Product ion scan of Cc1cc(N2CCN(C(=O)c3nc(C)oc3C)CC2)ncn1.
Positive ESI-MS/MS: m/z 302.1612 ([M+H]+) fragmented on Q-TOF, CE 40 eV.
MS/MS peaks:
124.0398 / 100 [C6H6NO2+]
193.0975 / 23 [C10H13N2O2+]
82.0292 / 14 [C4H4NO+]
136.0875 / 11 [C7H10N3+]
167.0819 / 6 [C8H11N2O2+]
123.0560 / 5 [C6H7N2O+]
108.0449 / 4 [C6H6NO+]
302.1615 / 4 [C15H20N5O2+]
151.0869 / 3 [C8H11N2O+]
179.1294 / 3 [C9H15N4+]
Ion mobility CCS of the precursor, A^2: 177.4
